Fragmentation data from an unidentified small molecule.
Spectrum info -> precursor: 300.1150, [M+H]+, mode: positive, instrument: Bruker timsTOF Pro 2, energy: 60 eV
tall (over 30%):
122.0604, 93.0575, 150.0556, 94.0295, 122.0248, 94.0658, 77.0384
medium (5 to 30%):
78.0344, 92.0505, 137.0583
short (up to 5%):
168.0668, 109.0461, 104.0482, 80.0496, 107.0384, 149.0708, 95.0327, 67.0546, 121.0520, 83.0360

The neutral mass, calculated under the [M+H]+ assumption, is 300.1150 - 1.0073 = 299.1077 Da.
How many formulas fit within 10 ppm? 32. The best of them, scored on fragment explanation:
C13H15F2N3O3 -1.4 ppm, 100%
C16H14FN3O2 +2.4 ppm, 99%
C14H19FNO3P -3.1 ppm, 99%
C11H15ClFN7 +5.3 ppm, 99%
C11H17N5O3S +8.4 ppm, 99%
Coverage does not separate C16H14FN3O2 from C13H15F2N3O3; the formula is C16H14FN3O2 (+2.4 ppm, RDBE 11).
Fragment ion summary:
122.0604 C7H8NO+, loss of C9H7FN2O
109.0461 C7H6F+, loss of C9H9N3O2; fluorobenzyl
93.0575 C6H7N+, loss of C10H8FN2O2
78.0344 C5H4N+, loss of C11H11FN2O2
77.0384 C6H5+, loss of C10H10FN3O2; phenyl
Rough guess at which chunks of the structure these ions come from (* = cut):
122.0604 *c1coc(C2CCC2)n1
109.0461 *c1ccc(C)c(F)c1
Taken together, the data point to n1c(-c2nc(-c3ccc(C)c(F)c3)no2)coc1C1CCC1 (C16H14FN3O2).
